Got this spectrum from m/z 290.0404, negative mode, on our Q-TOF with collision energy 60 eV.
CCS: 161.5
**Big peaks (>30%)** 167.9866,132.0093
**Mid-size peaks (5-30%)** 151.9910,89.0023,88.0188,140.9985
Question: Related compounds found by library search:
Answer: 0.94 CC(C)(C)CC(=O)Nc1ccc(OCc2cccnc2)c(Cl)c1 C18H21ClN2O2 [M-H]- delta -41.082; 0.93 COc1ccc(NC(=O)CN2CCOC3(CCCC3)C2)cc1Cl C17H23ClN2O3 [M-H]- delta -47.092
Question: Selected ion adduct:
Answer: [M-H]-
Question: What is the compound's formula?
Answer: C12H12ClF2NO3
Question: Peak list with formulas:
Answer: 151.9910 C7H3ClNO-; 132.0093 C7H2NO2-; 89.0023 C6HO-; 88.0188 C6H2N-
Question: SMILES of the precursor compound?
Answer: O=C(Nc1ccc(OC(F)F)c(Cl)c1)C1CCCO1
